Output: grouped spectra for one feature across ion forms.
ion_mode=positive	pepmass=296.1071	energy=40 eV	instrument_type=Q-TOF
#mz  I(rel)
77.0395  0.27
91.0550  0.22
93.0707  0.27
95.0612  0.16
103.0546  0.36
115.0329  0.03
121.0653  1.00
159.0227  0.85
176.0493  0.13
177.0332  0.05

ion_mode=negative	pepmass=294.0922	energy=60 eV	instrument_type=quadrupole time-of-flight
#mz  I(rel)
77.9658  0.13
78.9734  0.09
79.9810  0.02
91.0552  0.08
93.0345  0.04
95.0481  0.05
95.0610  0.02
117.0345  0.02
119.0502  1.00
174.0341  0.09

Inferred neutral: 295.0998 from 296.1071 as [M+H]+, 295.0995 from 294.0922 as [M-H]-
Formula: C13H17N3O3S
Fragments: from the [M+H]+ precursor, 121.0653 C8H9O+, 103.0546 C8H7+, 93.0707 C7H9+, 91.0550 C7H7+, 77.0395 C6H5+
Smiles: Cc1nc(S(=O)(=O)NC(C)c2cccc(O)c2)cn1C
